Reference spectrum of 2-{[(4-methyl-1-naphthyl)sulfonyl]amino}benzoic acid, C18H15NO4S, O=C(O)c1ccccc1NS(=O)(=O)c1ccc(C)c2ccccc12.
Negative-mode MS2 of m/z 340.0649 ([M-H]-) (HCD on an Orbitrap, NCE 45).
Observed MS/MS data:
#m/z	int
232.1136	100
296.0760	53
230.0981	50
92.0505	16
91.0427	11
157.0661	6
135.0327	5
155.0049	5
